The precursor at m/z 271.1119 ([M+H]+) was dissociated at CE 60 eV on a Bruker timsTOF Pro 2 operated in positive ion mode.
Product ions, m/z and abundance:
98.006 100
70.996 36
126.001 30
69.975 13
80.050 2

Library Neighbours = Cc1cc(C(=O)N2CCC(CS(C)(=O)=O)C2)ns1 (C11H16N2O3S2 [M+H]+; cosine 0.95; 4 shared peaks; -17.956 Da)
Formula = C12H18N2O3S
Groups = amide, alcohol, pyrrolidine
Smiles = CCOC1CN(C(=O)c2cc(C)sn2)CC1CO
Name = [4-ethoxy-1-(5-methyl-1,2-thiazole-3-carbonyl)pyrrolidin-3-yl]methanol
